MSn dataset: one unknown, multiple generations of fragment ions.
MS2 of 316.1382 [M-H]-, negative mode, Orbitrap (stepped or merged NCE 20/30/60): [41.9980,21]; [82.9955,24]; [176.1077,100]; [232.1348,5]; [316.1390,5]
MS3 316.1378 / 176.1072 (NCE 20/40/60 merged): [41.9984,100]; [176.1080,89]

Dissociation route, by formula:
C18H22NO2S-, minus C7H8OS gives C11H14NO-
- State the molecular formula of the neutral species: C18H23NO2S
- Please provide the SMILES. s1cccc1C(O)CCNC(=O)c1ccc(C(C)(C)C)cc1
